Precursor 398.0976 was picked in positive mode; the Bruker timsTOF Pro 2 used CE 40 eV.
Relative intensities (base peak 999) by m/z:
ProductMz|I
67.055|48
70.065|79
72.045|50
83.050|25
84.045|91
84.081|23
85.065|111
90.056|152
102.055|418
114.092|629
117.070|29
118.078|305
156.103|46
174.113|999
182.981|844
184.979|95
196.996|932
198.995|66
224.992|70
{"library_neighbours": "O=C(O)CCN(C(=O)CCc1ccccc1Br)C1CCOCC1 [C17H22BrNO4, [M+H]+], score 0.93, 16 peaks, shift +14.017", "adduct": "[M+H]+", "neutral_mass": "397.0889", "formula": "C18H24BrNO4", "groups": "carboxylic acid; amide; benzene ring; aryl bromide", "smiles": "Cc1cc(CCC(=O)N(CCC(=O)O)C2CCOCC2)ccc1Br"}
